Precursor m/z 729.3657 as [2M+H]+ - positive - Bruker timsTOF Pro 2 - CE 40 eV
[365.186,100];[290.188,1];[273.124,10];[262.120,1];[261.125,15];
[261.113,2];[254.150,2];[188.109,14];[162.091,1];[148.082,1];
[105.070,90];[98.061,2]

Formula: C22H24N2O3
Fragments: 365.186 C22H25N2O3+, 273.124 C15H17N2O3+, 261.125 C14H17N2O3+, 188.109 C12H14NO+, 105.070 C8H9+
Smiles: Cc1ccc(CN2C(=O)CCC2C(=O)N2CCc3cc(O)ccc3C2)cc1
Name: 5-(6-hydroxy-1,2,3,4-tetrahydroisoquinoline-2-carbonyl)-1-[(4-methylphenyl)methyl]pyrrolidin-2-one
